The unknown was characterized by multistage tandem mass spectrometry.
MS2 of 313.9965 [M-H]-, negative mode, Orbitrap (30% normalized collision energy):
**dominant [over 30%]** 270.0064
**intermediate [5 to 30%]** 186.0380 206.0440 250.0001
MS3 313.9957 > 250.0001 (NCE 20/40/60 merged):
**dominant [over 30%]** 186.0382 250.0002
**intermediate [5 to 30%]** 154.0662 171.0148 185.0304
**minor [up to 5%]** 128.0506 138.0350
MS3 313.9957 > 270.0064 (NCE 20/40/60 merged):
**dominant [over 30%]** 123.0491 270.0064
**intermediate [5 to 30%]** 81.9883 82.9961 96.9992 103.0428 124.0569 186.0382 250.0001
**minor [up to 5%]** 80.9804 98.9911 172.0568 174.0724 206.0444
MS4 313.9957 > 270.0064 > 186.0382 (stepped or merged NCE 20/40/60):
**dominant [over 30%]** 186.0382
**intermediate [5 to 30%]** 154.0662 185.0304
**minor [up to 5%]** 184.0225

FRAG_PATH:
C12H9FNO4S2- -(CHFO2)-> C11H8NO2S2-
C12H9FNO4S2- -(CO2)-> C11H9FNO2S2-
Question: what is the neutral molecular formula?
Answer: C12H10FNO4S2
Question: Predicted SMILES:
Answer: Cc1ccc(F)c(NS(=O)(=O)c2ccsc2)c1C(=O)O
